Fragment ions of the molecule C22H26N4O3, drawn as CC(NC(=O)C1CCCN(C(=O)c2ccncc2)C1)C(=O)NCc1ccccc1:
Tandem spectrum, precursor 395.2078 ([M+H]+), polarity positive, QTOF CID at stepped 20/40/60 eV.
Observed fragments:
mz, int, annotation
78.0348, 12.8, C5H4N+
91.0551, 12.9, C7H7+
106.0294, 72.8, C6H4NO+
189.1032, 34.3, C11H13N2O+
217.0980, 100.0, C12H13N2O2+
260.1402, 74.9, C14H18N3O2+
288.1352, 84.5, C15H18N3O3+
395.2090, 27.0, C22H27N4O3+
Collision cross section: 188.9
